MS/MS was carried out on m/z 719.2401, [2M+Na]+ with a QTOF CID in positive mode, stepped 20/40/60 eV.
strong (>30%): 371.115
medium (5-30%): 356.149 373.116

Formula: C16H20N4O3S
